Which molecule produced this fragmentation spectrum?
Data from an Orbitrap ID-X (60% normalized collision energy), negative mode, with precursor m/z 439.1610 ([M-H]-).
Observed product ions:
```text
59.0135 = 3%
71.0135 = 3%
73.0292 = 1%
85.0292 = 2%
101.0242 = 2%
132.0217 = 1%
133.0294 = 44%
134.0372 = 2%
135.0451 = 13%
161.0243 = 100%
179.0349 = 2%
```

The [M-H]- assignment implies a neutral mass of 439.1610 + 1.0073 = 440.1683 Da.
Within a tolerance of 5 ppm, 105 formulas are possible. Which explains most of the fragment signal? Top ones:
C17H24F4N4O5 0.0 ppm, 100%
C21H28O10 +0.1 ppm, 100%
C15H21FN10O5 +0.5 ppm, 100%
C22H32O5S2 -1.9 ppm, 100%
Candidate C21H28O10 preferred (+0.1 ppm, RDBE 8); candidates such as C22H32O5S2 achieve the same coverage only with more heteroatom kinds.
Key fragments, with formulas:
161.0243 C9H5O3-, loss of C12H22O7
135.0451 C8H7O2-, loss of C13H20O8
133.0294 C8H5O2-, loss of C13H22O8
59.0135 C2H3O2-, loss of C19H24O8; acetate or sugar cross-ring ion
Bond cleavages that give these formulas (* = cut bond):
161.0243 *C(=O)C=Cc1ccc(O)c(O)c1
135.0451 *C=Cc1ccc(O)c(O)c1
133.0294 *C=Cc1ccc(O)c(O)c1
The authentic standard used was Grandidentoside, C21H28O10, SMILES O=C(C=Cc1ccc(O)c(O)c1)OC1C(OC2CCCCC2O)OC(CO)C(O)C1O.
